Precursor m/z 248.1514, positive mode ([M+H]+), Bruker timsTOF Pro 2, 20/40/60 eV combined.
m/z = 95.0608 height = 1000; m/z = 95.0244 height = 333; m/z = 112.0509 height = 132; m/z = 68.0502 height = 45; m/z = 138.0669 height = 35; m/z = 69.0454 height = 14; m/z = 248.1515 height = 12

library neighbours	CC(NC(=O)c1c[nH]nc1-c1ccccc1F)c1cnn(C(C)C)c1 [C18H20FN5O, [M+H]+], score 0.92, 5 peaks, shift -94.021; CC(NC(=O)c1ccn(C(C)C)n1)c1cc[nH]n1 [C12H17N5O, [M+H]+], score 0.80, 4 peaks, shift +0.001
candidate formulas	C9H18FN5O2 (-1.3 ppm), C12H17N5O (+3.3 ppm), C12H25NS2 (+5.2 ppm); 7 CHNOPSFCl formulas within 10 ppm
formula	C12H17N5O
fragments	112.0509 C4H6N3O+, 95.0608 C5H7N2+, 95.0244 C4H3N2O+
name	1-(propan-2-yl)-N-[1-(1H-pyrazol-4-yl)ethyl]-1H-pyrazole-5-carboxamide
smiles	CC(NC(=O)c1ccnn1C(C)C)c1cn[nH]c1
